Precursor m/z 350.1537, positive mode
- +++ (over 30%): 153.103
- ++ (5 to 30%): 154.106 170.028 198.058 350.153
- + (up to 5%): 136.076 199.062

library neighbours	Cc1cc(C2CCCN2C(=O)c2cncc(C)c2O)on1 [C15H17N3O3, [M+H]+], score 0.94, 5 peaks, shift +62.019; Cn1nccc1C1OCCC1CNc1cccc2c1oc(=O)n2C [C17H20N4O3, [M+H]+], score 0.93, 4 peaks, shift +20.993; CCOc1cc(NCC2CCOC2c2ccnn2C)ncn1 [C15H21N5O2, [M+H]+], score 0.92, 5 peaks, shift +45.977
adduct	[M+H]+
formula	C17H23N3O3S
smiles	CCC(NCc1noc2c1CCCC2)c1cccc(S(N)(=O)=O)c1
instrument	Bruker timsTOF Pro 2
collision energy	20 eV
ccs	185.5
